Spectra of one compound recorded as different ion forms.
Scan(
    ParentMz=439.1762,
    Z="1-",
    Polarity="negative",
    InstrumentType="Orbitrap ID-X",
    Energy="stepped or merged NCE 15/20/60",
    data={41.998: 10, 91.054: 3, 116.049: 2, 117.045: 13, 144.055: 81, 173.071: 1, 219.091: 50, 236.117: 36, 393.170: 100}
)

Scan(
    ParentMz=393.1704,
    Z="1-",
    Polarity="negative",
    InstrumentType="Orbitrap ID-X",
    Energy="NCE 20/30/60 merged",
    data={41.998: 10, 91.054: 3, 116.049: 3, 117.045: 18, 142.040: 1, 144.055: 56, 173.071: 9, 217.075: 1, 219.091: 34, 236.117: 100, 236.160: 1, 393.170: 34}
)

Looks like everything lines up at 394.1780 from 439.1762 as [M+HCOO]-, 394.1777 from 393.1704 as [M-H]- neutral.
1. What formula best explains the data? C25H22N4O
2. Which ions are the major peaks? from the [M-H]- precursor, 236.117 C15H14N3-; 219.091 C15H11N2-; 144.055 C8H6N3-; 117.045 C7H5N2-; 41.998 CNO-
3. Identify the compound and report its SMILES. O=C(Cn1ccc2ccccc21)NC(Cc1ccccc1)c1nc2ccccc2[nH]1
